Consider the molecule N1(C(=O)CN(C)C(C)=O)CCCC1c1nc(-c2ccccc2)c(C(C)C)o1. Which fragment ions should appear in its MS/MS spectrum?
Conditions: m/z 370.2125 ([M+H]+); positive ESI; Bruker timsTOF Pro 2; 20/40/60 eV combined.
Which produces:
strong (>30%): 114.056 [C5H8NO2+] 188.108 [C12H14NO+] 257.166 [C16H21N2O+] 370.213 [C21H28N3O3+]
medium (5-30%): 86.061 [C4H8NO+] 240.139 [C16H18NO+]
CCS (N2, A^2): 186.4
